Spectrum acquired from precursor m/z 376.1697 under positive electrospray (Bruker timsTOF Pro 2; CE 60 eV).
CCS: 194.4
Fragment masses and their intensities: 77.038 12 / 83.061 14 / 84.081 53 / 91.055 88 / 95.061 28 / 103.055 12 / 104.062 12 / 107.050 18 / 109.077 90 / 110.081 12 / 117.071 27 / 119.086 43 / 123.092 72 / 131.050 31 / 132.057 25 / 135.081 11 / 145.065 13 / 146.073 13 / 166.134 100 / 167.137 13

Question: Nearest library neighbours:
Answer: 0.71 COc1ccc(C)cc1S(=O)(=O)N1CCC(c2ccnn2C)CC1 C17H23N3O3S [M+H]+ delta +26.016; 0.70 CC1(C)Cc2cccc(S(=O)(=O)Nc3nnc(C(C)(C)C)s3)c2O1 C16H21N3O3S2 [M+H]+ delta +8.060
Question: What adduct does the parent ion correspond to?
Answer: [M+H]+
Question: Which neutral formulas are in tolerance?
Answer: C27H21NO (+0.3 ppm), C19H25N3O3S (+2.0 ppm), C16H23F6NO2 (-2.3 ppm), C16H23F2N3O5 (+4.9 ppm), C21H23F2NO3 (-5.8 ppm); 81 CHNOPSFCl formulas within 10 ppm
Question: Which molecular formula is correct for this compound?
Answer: C19H25N3O3S
Question: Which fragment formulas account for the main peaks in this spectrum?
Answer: 166.134 C9H16N3+, 109.077 C6H9N2+, 91.055 C7H7+
Question: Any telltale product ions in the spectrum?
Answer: 91.055 = benzyl/tropylium, 84.081 = tetrahydropyridinium (piperidine type)
Question: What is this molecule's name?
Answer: 1-[(2,2-dimethyl-2,3-dihydro-1-benzofuran-7-yl)sulfonyl]-4-(1-methyl-1H-pyrazol-5-yl)piperidine
Question: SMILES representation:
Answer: Cn1nccc1C1CCN(S(=O)(=O)c2cccc3c2OC(C)(C)C3)CC1
